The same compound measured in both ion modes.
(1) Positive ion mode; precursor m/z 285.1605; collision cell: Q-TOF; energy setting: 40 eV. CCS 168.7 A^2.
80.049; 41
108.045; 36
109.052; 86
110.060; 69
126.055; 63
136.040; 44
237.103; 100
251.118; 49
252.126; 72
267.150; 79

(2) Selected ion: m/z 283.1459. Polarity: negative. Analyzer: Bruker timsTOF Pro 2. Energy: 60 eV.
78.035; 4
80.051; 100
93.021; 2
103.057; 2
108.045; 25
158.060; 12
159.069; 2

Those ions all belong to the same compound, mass 284.1532 from 285.1605 as [M+H]+, 284.1532 from 283.1459 as [M-H]-.
1. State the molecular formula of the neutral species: C17H20N2O2
2. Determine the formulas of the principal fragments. from the [M-H]- precursor, 158.060 C10H8NO-; 108.045 C6H6NO-; 80.051 C5H6N-; 78.035 C5H4N-
3. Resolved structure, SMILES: CCc1cccc(CC)c1NC(=O)c1ccn(C)c(=O)c1
